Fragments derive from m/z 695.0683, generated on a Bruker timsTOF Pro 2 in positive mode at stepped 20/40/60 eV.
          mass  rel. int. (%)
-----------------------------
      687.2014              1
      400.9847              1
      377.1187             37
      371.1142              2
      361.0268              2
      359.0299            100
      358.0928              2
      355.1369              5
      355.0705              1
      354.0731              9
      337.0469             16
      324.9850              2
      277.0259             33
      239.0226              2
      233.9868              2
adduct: [2M+Na]+
formula: C12H11F3N2O4S
